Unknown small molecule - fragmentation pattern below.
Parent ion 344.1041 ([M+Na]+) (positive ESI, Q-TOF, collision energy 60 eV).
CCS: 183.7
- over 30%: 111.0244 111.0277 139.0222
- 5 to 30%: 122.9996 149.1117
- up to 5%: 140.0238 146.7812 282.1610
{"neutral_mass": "321.1147", "fragments": "139.0222 C7H7OS+; 111.0277 C6H7S+", "formula": "C15H19N3O3S", "smiles": "COC1CC(c2nnc(C)o2)N(C(=O)c2cc(C)sc2C)C1"}
